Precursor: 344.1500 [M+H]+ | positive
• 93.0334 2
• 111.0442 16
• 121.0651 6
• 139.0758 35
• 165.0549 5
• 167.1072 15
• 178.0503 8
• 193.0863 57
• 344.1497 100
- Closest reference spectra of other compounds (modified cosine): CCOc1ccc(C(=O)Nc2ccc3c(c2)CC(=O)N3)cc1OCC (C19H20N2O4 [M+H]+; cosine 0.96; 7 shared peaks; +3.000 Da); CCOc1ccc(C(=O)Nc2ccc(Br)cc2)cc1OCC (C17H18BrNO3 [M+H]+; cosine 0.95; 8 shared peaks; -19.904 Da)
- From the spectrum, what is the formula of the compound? C19H21NO5
- Elemental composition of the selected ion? C19H22NO5+
- Predicted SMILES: CCOc1ccc(C(=O)Nc2ccc(C(=O)OC)cc2)cc1OCC
- Which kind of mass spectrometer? Bruker timsTOF Pro 2
- Energy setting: 20 eV
- CCS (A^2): 191.9
